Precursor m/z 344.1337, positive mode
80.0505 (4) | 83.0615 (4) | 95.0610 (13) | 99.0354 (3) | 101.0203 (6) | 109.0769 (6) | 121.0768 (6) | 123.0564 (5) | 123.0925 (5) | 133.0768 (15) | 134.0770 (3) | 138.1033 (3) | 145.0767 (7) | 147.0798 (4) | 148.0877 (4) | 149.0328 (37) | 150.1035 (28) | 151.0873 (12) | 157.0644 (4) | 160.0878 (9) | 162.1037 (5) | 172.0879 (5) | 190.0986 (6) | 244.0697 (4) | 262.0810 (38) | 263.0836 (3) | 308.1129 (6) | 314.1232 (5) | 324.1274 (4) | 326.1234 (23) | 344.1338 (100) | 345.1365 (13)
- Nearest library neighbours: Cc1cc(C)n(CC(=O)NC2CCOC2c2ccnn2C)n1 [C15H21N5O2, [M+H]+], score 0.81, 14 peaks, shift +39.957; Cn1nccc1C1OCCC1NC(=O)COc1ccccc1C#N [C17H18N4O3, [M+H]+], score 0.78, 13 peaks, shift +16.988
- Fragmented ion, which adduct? [M+H]+
- what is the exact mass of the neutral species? 343.1256
- Predicted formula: C14H16F3N5O2
- Which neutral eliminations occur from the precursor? H2O (water) to 326.1234; CH2O (formaldehyde) to 314.1232; H4O2 (two waters) to 308.1129
- Top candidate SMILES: Cn1nccc1C1OCCC1NC(=O)Cn1ccc(C(F)(F)F)n1
- Compound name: N-[(2S,3S)-2-(1-methyl-1H-pyrazol-5-yl)oxolan-3-yl]-2-[3-(trifluoromethyl)-1H-pyrazol-1-yl]acetamide
- MS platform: Bruker timsTOF Pro 2
- CE: 20/40/60 eV combined
- CCS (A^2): 171.8
